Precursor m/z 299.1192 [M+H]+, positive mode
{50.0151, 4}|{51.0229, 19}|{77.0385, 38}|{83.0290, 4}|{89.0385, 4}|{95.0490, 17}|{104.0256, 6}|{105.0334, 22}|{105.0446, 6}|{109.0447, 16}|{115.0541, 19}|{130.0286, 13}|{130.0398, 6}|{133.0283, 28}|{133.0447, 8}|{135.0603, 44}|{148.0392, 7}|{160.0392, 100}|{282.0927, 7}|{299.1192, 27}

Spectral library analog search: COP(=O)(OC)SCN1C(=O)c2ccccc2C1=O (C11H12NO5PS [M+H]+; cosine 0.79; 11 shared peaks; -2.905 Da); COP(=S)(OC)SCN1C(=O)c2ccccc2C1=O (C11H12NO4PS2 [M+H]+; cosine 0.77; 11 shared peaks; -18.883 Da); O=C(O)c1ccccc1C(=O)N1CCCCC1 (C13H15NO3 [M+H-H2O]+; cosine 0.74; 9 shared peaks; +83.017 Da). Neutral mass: 298.1118. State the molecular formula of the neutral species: C17H15FN2O2. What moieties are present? imide; primary amine; benzene ring; aryl fluoride. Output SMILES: NC(Cc1cccc(F)c1)CN1C(=O)c2ccccc2C1=O. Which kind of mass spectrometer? Orbitrap ID-X, MSn scans merged into one pseudo-MS2. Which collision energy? NCE 20/30/40/60 merged.
